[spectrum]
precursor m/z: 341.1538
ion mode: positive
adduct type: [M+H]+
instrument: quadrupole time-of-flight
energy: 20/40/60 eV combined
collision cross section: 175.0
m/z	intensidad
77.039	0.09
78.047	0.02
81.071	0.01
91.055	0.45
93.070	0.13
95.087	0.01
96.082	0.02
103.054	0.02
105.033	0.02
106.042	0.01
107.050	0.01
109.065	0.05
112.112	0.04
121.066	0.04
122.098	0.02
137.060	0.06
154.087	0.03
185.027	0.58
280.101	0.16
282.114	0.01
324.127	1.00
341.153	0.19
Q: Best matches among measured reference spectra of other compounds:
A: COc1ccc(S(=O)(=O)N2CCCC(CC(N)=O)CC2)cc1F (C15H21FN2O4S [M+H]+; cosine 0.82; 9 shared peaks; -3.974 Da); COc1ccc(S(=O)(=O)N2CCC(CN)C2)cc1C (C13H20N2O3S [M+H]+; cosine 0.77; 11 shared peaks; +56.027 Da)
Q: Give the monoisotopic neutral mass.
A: 340.1457
Q: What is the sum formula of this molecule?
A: C16H24N2O4S
Q: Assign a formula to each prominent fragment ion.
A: 324.127 C16H22NO4S+; 280.101 C14H18NO3S+; 185.027 C8H9O3S+; 112.112 C7H14N+; 109.065 C7H9O+; 93.070 C7H9+; 91.055 C7H7+; 77.039 C6H5+
Q: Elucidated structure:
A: COc1ccc(C)cc1S(=O)(=O)N1CCCC(CC(N)=O)CC1
